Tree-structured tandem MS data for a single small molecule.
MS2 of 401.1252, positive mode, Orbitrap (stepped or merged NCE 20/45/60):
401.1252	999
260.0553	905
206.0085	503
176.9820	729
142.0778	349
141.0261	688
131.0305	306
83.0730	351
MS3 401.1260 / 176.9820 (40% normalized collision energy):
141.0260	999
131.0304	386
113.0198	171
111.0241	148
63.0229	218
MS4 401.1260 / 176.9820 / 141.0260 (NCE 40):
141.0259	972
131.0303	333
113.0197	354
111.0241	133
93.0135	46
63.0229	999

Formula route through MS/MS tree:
C17H20F3N4O2S+, minus C11H17FN4 gives C6H3F2O2S+
Adduct	[M+H]+
Formula	C17H19F3N4O2S
Smiles	Cc1ncnc(N(C)C2CCCN(S(=O)(=O)c3cc(F)cc(F)c3)C2)c1F
